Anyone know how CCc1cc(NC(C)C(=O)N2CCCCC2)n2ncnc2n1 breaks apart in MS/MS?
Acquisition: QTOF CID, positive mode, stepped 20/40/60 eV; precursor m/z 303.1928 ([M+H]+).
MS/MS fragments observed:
84.0813 (17), 112.1130 (19), 123.0675 (28), 163.0984 (5), 190.1096 (87), 303.1932 (100)
CCS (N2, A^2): 177.9
